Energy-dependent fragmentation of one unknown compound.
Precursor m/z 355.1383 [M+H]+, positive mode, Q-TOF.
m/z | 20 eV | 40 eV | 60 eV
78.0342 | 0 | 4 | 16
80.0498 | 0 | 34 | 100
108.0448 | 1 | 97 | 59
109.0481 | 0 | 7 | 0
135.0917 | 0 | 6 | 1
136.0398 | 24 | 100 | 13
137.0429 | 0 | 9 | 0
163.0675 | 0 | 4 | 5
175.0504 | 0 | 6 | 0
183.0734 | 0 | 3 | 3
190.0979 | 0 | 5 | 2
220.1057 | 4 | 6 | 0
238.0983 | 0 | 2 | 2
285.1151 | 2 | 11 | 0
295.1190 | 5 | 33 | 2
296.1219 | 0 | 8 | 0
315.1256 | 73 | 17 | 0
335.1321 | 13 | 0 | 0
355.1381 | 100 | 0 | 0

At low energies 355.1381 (C16H18F3N4O2+) dominates the spectrum; 80.0498 (C5H6N+) does so at high energies.
Fragmentation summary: 335.1321 C16H17F2N4O2+; 315.1256 C16H16FN4O2+; 295.1190 C16H15N4O2+; 285.1151 C15H14FN4O+; 136.0398 C7H6NO2+; 108.0448 C6H6NO+; 80.0498 C5H6N+; 78.0342 C5H4N+. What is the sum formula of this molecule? C16H17F3N4O2. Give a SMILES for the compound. FC(F)(F)c1cn2c(n1)CCC(CNC(=O)Cn1ccccc1=O)C2.
